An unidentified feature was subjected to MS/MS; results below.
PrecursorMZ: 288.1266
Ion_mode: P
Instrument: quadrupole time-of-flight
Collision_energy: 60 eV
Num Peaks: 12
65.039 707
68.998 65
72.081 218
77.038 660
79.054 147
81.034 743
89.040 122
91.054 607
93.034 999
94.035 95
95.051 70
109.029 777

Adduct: [M+H]+
Neutral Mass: 287.1191
Precursor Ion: C13H22NO4S+
Fragments: 93.034 C6H5O+, 77.038 C6H5+, 65.039 C5H5+
Diagnostic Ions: 77.038 = phenyl
Formula: C13H21NO4S
Rdbe: 4
Groups: alcohol, sulfonamide, benzene ring
Smiles: CCCOc1ccc(S(=O)(=O)NC(CC)CO)cc1
